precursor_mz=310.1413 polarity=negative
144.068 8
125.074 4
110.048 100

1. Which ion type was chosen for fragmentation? [M-H]-
2. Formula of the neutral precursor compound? C14H21N3O5
3. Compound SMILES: Cc1nn(C)c(C)c1OCC(=O)N1CCOCC1CC(=O)O
4. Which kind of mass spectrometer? Bruker timsTOF Pro 2
5. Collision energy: 60 eV
6. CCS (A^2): 170.5
